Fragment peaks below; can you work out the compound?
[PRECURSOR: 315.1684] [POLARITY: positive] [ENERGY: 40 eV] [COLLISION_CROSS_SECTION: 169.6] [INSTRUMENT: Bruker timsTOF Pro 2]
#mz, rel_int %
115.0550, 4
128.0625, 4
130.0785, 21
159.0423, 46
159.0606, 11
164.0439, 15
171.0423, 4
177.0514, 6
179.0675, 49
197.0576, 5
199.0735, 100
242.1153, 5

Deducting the [M+H]+ adduct from the precursor gives 315.1684 - 1.0073 = 314.1611 Da.
Of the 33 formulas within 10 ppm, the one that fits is C16H21F3N2O (+1.7 ppm, RDBE 6).
Fragment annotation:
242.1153 C13H15F3N+, loss of C3H7NO
199.0735 C11H10F3+, loss of C5H12N2O
197.0576 C11H8F3+, loss of C5H14N2O
177.0514 C11H7F2+, loss of C5H15FN2O
171.0423 C9H6F3+, loss of C7H16N2O
159.0606 C11H8F+, loss of C5H14F2N2O
159.0423 C8H6F3+, loss of C8H16N2O
128.0625 C10H8+, loss of C6H14F3N2O
Proposed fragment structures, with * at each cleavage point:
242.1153 *C(C)NC(c1cccc(C(F)(F)F)c1)C1CC1
199.0735 *C(c1cccc(C(F)(F)F)c1)C1CC1
197.0576 *C(c1cccc(C(F)(F)F)c1)C1CC1
159.0423 *C(*)c1cccc(C(F)(F)F)c1
Thus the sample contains 2-({cyclopropyl[3-(trifluoromethyl)phenyl]methyl}amino)-N,N-dimethylpropanamide (C16H21F3N2O), drawn as CC(NC(c1cccc(C(F)(F)F)c1)C1CC1)C(=O)N(C)C.
